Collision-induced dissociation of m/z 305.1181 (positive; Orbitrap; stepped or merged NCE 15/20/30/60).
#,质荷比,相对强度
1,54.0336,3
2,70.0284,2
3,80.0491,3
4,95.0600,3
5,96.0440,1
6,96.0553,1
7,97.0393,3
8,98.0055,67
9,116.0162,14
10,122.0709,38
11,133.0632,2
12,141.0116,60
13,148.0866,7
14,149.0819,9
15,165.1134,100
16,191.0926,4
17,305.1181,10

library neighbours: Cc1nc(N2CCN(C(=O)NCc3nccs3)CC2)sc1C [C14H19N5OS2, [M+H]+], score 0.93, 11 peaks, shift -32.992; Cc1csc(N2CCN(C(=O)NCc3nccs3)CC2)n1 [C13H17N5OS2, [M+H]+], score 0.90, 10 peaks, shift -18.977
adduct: [M+H]+
formula: C13H16N6OS
precursor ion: C13H17N6OS+
fragments: 165.1134 C8H13N4+; 141.0116 C5H5N2OS+; 98.0055 C4H4NS+
groups: urea; piperazine; thiazole; pyrimidine
smiles: O=C(NCc1nccs1)N1CCN(c2ncccn2)CC1
